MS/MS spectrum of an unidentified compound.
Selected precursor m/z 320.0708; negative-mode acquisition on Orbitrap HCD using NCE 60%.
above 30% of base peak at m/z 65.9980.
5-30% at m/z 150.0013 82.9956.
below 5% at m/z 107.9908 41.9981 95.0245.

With [M-H]- as the ion type, we get M = 320.0708 + 1.0073 = 321.0781.
formula_candidates=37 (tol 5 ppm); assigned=C14H15N3O4S; error=-0.8 ppm; rdbe=9
Fragment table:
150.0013 C7H4NOS-, loss of C7H10N2O3
82.9956 C4H3S-, loss of C10H11N3O4
65.9980 C3NO-, loss of C11H14N2O3S
Structural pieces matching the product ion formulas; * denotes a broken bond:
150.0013 *c1cc(-c2cccs2)on1
82.9956 *c1cccs1
65.9980 *c1cc(*)on1
Result: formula C14H15N3O4S, SMILES NC(=O)C1(O)CCN(C(=O)c2cc(-c3cccs3)on2)CC1
